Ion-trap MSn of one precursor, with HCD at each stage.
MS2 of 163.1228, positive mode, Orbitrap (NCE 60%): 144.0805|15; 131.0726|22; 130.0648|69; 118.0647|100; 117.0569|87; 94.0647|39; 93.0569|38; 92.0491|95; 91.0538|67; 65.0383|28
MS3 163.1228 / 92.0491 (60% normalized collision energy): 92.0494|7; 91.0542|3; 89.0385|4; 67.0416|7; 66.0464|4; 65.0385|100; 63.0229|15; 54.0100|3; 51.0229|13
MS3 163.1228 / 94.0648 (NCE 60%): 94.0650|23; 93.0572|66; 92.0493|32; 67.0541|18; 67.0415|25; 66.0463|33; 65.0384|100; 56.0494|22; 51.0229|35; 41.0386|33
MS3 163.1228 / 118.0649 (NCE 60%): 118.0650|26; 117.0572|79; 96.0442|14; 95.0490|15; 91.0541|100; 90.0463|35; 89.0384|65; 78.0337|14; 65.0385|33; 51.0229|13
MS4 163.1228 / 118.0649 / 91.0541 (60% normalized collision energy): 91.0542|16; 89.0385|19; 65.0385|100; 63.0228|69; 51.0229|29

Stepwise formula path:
C10H15N2+, minus C4H9N gives C6H6N+
C10H15N2+, minus C4H7N gives C6H8N+
C10H15N2+, minus C2H7N gives C8H8N+, minus CHN gives C7H7+
Ionized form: [M+H]+. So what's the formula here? C10H14N2. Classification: Alkaloids and derivatives. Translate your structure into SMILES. c1cncc(C2CCCCN2)c1.
